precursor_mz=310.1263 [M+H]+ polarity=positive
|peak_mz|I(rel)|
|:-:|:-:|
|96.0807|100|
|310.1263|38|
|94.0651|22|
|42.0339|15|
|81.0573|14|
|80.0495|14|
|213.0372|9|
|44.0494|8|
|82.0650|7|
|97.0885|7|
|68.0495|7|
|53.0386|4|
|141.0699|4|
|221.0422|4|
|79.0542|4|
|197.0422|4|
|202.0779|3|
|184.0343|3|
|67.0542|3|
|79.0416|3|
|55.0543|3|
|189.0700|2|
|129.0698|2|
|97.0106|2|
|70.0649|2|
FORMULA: C19H19NOS
PRECURSOR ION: C19H20NOS+
FRAGMENTS: 96.0807 C6H10N+; 94.0651 C6H8N+; 81.0573 C5H7N+; 80.0495 C5H6N+; 42.0339 C2H4N+
CLASS: Organoheterocyclic compounds / Cycloheptathiophenes
GROUPS: ketone, tertiary amine, benzene ring, thiophene
NAME: ketotifen
SMILES: CN1CCC(=C2c3ccccc3CC(=O)c3sccc32)CC1
INSTRUMENT: Orbitrap ID-X, MSn scans merged into one pseudo-MS2
COLLISION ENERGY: merged NCE 20/40/45/60
